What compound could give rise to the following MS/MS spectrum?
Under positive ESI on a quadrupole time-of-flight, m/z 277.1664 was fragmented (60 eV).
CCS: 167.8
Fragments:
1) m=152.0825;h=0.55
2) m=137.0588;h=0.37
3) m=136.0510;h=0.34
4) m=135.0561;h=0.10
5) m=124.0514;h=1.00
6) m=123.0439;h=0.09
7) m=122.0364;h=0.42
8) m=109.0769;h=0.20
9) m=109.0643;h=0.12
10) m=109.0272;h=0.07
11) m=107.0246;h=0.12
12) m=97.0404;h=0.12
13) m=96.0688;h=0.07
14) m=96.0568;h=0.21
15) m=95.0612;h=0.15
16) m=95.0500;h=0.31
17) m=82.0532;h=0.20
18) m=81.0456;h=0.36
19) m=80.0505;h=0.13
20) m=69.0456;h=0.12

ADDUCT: [M+H]+
FORMULA: C14H20N4O2
SMILES: c1c(NC(=O)N(C)C(C)c2ccco2)c(CC)nn1C
